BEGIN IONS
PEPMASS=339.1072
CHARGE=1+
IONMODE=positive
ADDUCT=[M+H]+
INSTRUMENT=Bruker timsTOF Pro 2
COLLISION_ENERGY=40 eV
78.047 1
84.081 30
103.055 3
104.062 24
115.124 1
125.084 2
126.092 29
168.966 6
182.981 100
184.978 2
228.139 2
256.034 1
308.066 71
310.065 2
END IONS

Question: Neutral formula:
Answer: C16H23BrN2O
Question: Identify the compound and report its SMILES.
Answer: CNCC1CCCN1C(=O)CC(C)c1ccccc1Br
